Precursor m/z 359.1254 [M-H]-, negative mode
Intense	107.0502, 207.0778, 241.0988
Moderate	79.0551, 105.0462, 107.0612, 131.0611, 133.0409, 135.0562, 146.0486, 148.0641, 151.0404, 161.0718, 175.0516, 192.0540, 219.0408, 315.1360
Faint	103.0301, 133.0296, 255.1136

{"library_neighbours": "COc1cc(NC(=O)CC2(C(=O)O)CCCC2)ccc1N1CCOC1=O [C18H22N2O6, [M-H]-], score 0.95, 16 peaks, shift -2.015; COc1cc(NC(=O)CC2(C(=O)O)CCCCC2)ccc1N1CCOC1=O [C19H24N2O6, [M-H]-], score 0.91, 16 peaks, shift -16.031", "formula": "C18H20N2O6", "precursor_ion": "C18H19N2O6-", "fragments": "241.0988 C14H13N2O2-; 207.0778 C10H11N2O3-; 175.0516 C9H7N2O2-; 161.0718 C9H9N2O-; 151.0404 C8H7O3-; 148.0641 C8H8N2O-; 133.0409 C7H5N2O-; 107.0502 C7H7O-", "rdbe": "10", "smiles": "C1=CCC(C(=O)O)C(C(=O)Nc2ccc(N3CCOC3=O)c(OC)c2)C1", "instrument": "Bruker timsTOF Pro 2", "collision_energy": "40 eV", "ccs": "192.8"}
